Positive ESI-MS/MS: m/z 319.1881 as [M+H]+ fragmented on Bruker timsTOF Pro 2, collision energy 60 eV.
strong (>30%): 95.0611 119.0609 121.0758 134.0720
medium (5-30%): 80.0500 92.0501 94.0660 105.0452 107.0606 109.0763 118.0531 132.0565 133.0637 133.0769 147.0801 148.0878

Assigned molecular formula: C15H22N6O2
Key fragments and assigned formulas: 148.0878 C8H10N3+, 134.0720 C7H8N3+, 133.0769 C8H9N2+, 121.0758 C7H9N2+, 119.0609 C7H7N2+, 95.0611 C5H7N2+, 92.0501 C6H6N+, 80.0500 C5H6N+
How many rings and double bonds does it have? 8
Molecular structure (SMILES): o1nc(CCC)nc1CNC1CC(=O)N(C)C1c1ccnn1C
